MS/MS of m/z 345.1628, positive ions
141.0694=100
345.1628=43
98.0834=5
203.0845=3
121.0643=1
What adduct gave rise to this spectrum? [M+H]+. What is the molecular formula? C19H24N2O2S. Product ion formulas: 98.0834 C5H10N2+. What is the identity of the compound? 1-(cyclopropanesulfonyl)-4-[(naphthalen-1-yl)methyl]-1,4-diazepane. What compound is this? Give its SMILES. O=S(=O)(C1CC1)N1CCCN(Cc2cccc3ccccc23)CC1. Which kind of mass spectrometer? Orbitrap ID-X. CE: NCE 20.
